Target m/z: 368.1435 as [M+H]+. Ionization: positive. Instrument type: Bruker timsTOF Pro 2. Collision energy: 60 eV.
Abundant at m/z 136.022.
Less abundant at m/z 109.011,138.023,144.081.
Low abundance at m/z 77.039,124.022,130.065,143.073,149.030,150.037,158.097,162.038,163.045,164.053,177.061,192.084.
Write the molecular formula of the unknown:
C20H21N3O2S
Report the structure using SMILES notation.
COc1ccccc1-c1nnc(CN2c3ccccc3SC(C)C2C)o1
